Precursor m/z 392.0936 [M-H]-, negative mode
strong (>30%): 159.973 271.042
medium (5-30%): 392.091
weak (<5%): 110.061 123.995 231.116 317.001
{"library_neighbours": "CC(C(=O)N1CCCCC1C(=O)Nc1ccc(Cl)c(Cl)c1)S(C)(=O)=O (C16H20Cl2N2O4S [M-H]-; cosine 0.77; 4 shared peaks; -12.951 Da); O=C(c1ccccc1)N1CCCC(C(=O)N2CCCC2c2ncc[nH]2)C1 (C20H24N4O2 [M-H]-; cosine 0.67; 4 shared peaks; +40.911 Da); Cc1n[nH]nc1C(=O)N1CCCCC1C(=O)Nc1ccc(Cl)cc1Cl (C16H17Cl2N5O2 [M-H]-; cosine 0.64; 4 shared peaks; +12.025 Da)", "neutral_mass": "393.1011", "formula": "C19H21Cl2N3O2", "fragments": "271.042 C12H13Cl2N2O-; 159.973 C6H4Cl2N-; 123.995 C6H3ClN-", "groups": "amide; benzene ring; piperidine; aryl chloride", "smiles": "Clc1cc(Cl)ccc1NC(=O)C1CCCCN1C(=O)c1ccn(C)c1C", "instrument": "Bruker timsTOF Pro 2", "collision_energy": "40 eV", "ccs": "194.2"}
